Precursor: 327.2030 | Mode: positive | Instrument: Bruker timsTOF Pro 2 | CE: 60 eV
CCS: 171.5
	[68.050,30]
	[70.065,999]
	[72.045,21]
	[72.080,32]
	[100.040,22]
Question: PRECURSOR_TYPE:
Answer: [M+H]+
Question: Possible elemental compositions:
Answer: C15H26N4O4 (+1.0 ppm), C14H31ClN2O4 (-4.6 ppm), C13H23FN8O (-6.6 ppm); 25 CHNOPSFCl formulas within 10 ppm
Question: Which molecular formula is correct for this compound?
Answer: C15H26N4O4
Question: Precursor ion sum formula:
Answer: C15H27N4O4+
Question: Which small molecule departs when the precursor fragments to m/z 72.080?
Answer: C11H17N3O4
Question: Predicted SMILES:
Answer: CNC(=O)C(NC(=O)C1CCCN1C(=O)CNC(C)=O)C(C)C
